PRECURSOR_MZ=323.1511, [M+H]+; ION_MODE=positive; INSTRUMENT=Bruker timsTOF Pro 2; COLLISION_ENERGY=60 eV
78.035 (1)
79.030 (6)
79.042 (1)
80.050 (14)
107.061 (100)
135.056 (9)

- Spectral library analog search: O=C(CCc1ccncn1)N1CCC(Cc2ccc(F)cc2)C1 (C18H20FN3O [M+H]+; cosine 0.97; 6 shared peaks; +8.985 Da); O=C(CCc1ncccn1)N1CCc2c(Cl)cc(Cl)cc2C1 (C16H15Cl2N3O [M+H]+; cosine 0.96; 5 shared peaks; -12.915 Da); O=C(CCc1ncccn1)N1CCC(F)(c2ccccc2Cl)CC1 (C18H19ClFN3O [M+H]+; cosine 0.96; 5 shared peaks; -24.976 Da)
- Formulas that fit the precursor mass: C12H23ClF4N2O (+1.0 ppm), C18H18N4O2 (+2.6 ppm), C14H24ClFN2O3 (-6.6 ppm), C15H24F2O3S (+7.5 ppm); 39 CHNOPSFCl formulas within 10 ppm
- Write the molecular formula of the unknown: C18H18N4O2
- Fragment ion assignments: 135.056 C7H7N2O+; 107.061 C6H7N2+; 79.030 C4H3N2+
- SMILES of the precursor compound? Cc1coc(-c2cc(NC(=O)CCc3ccncn3)ccc2C)n1
